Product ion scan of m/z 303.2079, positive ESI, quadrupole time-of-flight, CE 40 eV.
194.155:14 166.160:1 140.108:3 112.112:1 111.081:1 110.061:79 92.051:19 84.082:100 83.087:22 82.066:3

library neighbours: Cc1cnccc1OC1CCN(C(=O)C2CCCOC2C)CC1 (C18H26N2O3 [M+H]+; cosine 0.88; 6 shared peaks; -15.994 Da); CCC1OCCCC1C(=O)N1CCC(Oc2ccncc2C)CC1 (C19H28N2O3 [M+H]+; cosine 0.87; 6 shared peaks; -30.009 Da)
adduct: [M+H]+
candidate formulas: C18H26N2O2 (+4.0 ppm), C8H24F2N8O2 (+5.3 ppm), C15H27F5 (-8.8 ppm); 13 CHNOPSFCl formulas within 10 ppm
formula: C18H26N2O2
fragments: 194.155 C12H20NO+; 110.061 C6H8NO+; 92.051 C6H6N+; 84.082 C5H10N+; 83.087 C6H11+
rdbe: 7
smiles: Cc1ccnc(OC2CCN(C(=O)C(C)C3CCC3)CC2)c1
